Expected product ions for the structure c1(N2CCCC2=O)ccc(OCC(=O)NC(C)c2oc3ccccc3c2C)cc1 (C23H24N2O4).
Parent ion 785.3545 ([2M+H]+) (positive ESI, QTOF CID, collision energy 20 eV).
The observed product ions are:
159.080	33	C11H11O+
235.108	13	C12H15N2O3+
235.114	3
261.126	25
393.181	100	C23H25N2O4+
Ion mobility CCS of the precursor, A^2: 257.7
